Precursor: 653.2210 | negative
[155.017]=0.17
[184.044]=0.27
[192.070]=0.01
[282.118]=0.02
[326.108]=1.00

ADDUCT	[2M-H]-
NEUTRAL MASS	327.1140
FORMULA	C15H21NO5S
GROUPS	carboxylic acid; alcohol; sulfonamide; benzene ring
SMILES	S(=O)(=O)(c1cccc(C(=O)O)c1C)N(C)C1CCC(O)CC1
INSTRUMENT	Bruker timsTOF Pro 2
COLLISION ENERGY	40 eV
CCS	241.5
